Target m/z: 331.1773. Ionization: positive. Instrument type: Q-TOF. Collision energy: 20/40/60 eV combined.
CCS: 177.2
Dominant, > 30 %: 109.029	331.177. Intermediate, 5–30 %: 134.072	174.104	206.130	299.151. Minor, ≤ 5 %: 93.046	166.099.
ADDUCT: [M+H]+
NEUTRAL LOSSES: CH4O (methanol) to 299.151
FORMULA: C17H22N4O3
SMILES: COC1CC(CNC(=O)c2cocc2C)N(c2cc(C)ncn2)C1
